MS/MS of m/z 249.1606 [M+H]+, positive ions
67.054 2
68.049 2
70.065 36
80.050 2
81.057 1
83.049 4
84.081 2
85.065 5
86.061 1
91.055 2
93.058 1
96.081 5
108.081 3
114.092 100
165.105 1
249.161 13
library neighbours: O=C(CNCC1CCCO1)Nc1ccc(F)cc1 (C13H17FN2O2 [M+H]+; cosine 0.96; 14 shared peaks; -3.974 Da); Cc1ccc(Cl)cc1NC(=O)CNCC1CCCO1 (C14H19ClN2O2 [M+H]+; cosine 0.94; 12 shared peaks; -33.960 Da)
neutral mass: 248.1525
candidate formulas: C12H25O3P (-3.3 ppm), C14H20N2O2 (+3.4 ppm), C13H25ClO2 (-4.0 ppm), C9H21ClN6 (+6.9 ppm); 7 CHNOPSFCl formulas within 10 ppm
formula: C14H20N2O2
smiles: Cc1ccccc1NC(=O)CNCC1CCCO1
instrument: Bruker timsTOF Pro 2
collision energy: stepped 20/40/60 eV
ccs: 161.2
